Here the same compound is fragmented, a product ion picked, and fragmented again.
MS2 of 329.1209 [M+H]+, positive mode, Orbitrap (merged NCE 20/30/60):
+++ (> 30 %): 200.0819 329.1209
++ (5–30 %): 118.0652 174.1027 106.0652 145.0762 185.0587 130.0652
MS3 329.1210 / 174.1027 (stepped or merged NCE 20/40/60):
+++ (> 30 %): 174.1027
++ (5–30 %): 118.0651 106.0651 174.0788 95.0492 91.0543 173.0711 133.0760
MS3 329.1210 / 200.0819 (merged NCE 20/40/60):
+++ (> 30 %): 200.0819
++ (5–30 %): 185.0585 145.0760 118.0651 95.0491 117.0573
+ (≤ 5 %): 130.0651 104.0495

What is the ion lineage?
C17H15F2N4O+, minus C7H3F2NO gives C10H12N3+
C17H15F2N4O+, minus C6H5F2N gives C11H10N3O+
Elemental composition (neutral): C17H14F2N4O. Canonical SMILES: Cn1ncc(NC(=O)Nc2ccc(F)cc2F)c1-c1ccccc1.
